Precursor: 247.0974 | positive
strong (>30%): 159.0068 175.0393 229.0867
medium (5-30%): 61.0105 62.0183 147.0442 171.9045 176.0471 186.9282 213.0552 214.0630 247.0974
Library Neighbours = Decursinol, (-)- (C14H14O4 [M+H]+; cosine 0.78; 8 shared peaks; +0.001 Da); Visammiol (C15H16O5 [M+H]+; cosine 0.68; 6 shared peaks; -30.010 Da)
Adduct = [M+H]+
Neutral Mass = 246.0892
Candidate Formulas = C11H15FO5 (-0.9 ppm), C7H11F5N4 (-1.1 ppm), C14H14O4 (+3.7 ppm), C12H19FS2 (-4.5 ppm), C12H16F2OS (+4.6 ppm); 9 CHNOPSFCl formulas within 5 ppm
Formula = C14H14O4
Class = Coumarins and derivatives / Furanocoumarins
Smiles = CC(C)(O)C1Cc2cc3ccc(=O)oc3cc2O1
Name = Marmesin
Reported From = Angelica gigas, Angelica decursiva, Angelica dahurica, Halosciastrum melanotilingia and others
Instrument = Orbitrap ID-X
Collision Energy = NCE 45
